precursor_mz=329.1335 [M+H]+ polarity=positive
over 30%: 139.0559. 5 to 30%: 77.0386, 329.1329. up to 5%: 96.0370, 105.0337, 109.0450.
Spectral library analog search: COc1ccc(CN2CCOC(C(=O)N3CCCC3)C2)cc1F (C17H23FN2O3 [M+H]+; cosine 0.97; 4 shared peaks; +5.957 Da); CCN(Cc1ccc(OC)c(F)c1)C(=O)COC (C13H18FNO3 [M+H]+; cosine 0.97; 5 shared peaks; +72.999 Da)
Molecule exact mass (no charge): 328.1257
Possible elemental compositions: C15H21FN2O3S (+1.6 ppm), C13H23F3N2S2 (+2.3 ppm), C13H18F2N6S (-5.9 ppm), C16H22FO4P (+6.9 ppm), C13H20F4N2OS (+9.1 ppm); 59 CHNOPSFCl formulas within 10 ppm
What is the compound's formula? C15H21FN2O3S
What's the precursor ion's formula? C15H22FN2O3S+
Give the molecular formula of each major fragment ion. 139.0559 C8H8FO+, 105.0337 C7H5O+, 96.0370 C6H5F+, 77.0386 C6H5+
Inferred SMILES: O=S(=O)(NC1CC1)C1CCN(Cc2ccc(OC)c(F)c2)C1
Substance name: N-cyclopropyl-1-[(3-fluoro-4-methoxyphenyl)methyl]pyrrolidine-3-sulfonamide
Instrument: Bruker timsTOF Pro 2
Which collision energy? stepped 20/40/60 eV
Collision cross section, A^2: 174.8
